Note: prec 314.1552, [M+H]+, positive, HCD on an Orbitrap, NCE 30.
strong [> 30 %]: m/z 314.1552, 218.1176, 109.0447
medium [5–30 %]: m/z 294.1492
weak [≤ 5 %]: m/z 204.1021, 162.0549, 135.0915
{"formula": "C19H20FNO2", "fragments": "294.1492 C19H20NO2+; 218.1176 C13H16NO2+; 162.0549 C9H8NO2+; 109.0447 C7H6F+", "diagnostic_ions": "109.0447 = fluorobenzyl", "smiles": "C1CN(Cc2ccc(F)cc2)C(=O)c2cccc(OCCC)c21"}
